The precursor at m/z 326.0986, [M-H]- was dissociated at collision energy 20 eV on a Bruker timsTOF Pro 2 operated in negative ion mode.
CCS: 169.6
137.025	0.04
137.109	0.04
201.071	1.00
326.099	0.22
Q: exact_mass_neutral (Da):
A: 327.1053
Q: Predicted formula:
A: C14H18FN3O3S
Q: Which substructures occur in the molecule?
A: phenol, aniline nitrogen, sulfonamide, benzene ring, pyrazole, aryl fluoride
Q: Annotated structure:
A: CCc1nn(C)c(CC)c1S(=O)(=O)Nc1cc(F)ccc1O
